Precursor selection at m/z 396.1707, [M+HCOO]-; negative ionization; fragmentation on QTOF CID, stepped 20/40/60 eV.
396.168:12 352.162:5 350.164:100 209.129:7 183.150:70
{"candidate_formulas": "C16H31ClNO3P (-1.5 ppm), C11H25F4N5OS (+2.6 ppm), C18H26ClN3O2 (+3.3 ppm), C17H26N3O3P (+3.8 ppm), C11H22F5N5O2 (+8.9 ppm); 41 CHNOPSFCl formulas within 10 ppm", "formula": "C18H26ClN3O2", "smiles": "O=C(CC1CCCCC1)NCCNC(=O)NCc1ccc(Cl)cc1"}
